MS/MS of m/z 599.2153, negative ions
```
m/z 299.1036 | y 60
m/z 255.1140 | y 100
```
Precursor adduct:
[2M-H]-
What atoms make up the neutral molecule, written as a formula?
C16H16N2O4
Structural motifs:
carboxylic acid, amide, benzene ring, pyridine
Enter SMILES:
Cn1cc(C(=O)NC(C)(C(=O)O)c2ccccc2)ccc1=O
What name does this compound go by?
2-[(1-methyl-6-oxo-1,6-dihydropyridin-3-yl)formamido]-2-phenylpropanoic acid
Instrument:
Bruker timsTOF Pro 2
CE:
20 eV
CCS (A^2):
242.6
